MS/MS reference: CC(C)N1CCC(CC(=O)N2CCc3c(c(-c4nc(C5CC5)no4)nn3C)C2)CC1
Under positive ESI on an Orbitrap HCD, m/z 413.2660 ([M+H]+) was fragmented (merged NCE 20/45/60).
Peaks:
S over 30%: m/z 413.2662 126.0910 124.1117 82.0647
M 5 to 30%: m/z 354.1933 246.1348 182.0922 168.1382 164.0816 83.0487
W up to 5%: m/z 272.1399 138.0909
